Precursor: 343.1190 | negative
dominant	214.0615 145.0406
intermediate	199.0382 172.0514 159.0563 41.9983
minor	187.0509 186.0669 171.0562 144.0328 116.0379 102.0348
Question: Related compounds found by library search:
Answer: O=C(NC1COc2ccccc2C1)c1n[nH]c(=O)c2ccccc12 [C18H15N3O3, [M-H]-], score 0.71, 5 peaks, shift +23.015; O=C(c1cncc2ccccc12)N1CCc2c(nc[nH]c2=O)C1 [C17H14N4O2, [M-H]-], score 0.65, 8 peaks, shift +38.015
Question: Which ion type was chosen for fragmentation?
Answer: [M-H]-
Question: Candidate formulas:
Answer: C15H16F4N4O (+0.7 ppm), C10H14F2N10O2 (-1.9 ppm), C9H18F2N6O6 (+2.0 ppm), C20H16N4O2 (-3.0 ppm); 38 CHNOPSFCl formulas within 5 ppm
Question: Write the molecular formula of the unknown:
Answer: C20H16N4O2
Question: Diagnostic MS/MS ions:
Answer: 41.9983 = cyanate
Question: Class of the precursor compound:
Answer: Benzodiazines
Question: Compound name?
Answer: Glyantrypine
Question: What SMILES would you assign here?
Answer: O=C1NCc2nc3ccccc3c(=O)n2C1Cc1c[nH]c2ccccc12
Question: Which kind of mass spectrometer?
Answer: Orbitrap ID-X, MSn scans merged into one pseudo-MS2
Question: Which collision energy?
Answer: merged NCE 20/30/40/60
